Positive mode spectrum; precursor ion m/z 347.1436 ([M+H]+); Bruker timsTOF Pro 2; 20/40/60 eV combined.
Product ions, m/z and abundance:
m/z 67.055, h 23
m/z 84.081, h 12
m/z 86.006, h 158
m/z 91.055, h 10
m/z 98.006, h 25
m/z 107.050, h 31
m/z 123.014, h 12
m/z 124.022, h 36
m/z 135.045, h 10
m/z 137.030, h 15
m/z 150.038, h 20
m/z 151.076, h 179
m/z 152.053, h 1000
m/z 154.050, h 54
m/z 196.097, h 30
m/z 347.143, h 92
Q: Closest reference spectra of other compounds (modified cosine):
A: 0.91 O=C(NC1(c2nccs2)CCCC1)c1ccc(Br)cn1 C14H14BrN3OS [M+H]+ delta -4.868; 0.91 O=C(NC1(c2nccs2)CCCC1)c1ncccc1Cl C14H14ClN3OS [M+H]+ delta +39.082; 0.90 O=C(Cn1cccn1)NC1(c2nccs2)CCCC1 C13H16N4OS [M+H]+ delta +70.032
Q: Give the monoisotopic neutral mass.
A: 346.1351
Q: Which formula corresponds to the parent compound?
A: C18H22N2O3S
Q: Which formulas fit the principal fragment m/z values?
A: 152.053 C8H10NS+; 151.076 C9H11O2+; 86.006 C3H4NS+
Q: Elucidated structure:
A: COc1ccc(CC(=O)NC2(c3nccs3)CCCC2)cc1OC
